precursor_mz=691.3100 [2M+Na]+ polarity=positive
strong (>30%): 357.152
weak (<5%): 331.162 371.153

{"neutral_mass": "334.1617", "formula": "C14H21F3N4O2", "instrument": "Bruker timsTOF Pro 2", "collision_energy": "stepped 20/40/60 eV", "ccs": "241.2"}
